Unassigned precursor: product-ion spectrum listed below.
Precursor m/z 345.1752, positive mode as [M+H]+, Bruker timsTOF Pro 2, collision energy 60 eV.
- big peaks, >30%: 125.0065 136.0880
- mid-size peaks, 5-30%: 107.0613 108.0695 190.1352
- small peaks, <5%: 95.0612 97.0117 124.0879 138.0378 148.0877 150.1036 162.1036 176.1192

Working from [M+H]+: M = 345.1752 - 1.0073 = 344.1679 Da.
formula_candidates=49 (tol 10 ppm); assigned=C18H24N4OS; error=+2.4 ppm; rdbe=9
Top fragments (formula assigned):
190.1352 C11H16N3+, loss of C7H9NOS
162.1036 C9H12N3+, loss of C9H13NOS
136.0880 C7H10N3+, loss of C11H15NOS
125.0065 C6H5OS+, loss of C12H20N4
108.0695 C6H8N2+, loss of C12H17N2OS
107.0613 C6H7N2+, loss of C12H18N2OS
95.0612 C5H7N2+, loss of C13H18N2OS
Observed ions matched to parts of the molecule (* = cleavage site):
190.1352 *C1CCN(c2cc(C)nc(C)n2)CC1
125.0065 *C(=O)c1ccc(C)s1
108.0695 *c1cc(C)nc(C)n1
107.0613 *c1cc(C)nc(C)n1
Conclusion: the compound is Cc1cc(N2CCC(N(C)C(=O)c3ccc(C)s3)CC2)nc(C)n1, formula C18H24N4OS.
